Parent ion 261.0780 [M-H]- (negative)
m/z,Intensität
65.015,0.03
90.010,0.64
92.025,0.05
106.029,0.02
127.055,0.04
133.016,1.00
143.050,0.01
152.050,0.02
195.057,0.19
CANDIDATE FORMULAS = C15H10N4O (-0.7 ppm), C6H16ClFN4O4 (+3.3 ppm), C7H17ClF2N4S (+8.5 ppm), C9H14F4O4 (+9.4 ppm), C9H12F2N4O3 (-9.4 ppm); 28 CHNOPSFCl formulas within 10 ppm
FORMULA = C15H10N4O
NAME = 5-amino-1-(naphthalene-2-carbonyl)-1H-pyrazole-4-carbonitrile
SMILES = N#Cc1cnn(C(=O)c2ccc3ccccc3c2)c1N
INSTRUMENT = Bruker timsTOF Pro 2
COLLISION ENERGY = 60 eV
CCS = 159.2
